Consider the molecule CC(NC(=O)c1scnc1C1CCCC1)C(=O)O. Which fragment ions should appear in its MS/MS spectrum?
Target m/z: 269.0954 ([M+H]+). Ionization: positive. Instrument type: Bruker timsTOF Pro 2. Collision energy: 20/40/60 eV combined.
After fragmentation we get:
269.096:999[C12H17N2O3S+] 223.091:442[C11H15N2OS+] 180.049:182[C9H10NOS+] 162.038:98[C9H8NS+] 154.069:114[C8H12NS+] 152.054:30[C8H10NS+] 136.023:23[C7H6NS+] 135.027:38[C8H7S+] 125.043:32 119.050:25 118.066:32 112.023:39[C5H6NS+] 98.008:58[C4H4NS+] 91.055:62
